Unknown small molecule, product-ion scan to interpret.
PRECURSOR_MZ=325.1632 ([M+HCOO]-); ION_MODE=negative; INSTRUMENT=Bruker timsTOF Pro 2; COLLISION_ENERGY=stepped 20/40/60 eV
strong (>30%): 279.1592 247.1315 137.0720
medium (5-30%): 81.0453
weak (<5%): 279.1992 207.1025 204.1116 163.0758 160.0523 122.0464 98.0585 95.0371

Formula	C12H20N6O2
Groups	amide, methoxy, tertiary amine, pyrrolidine
Smiles	COCC1(C(N)=O)CCCN1Cc1nnnn1C1CC1
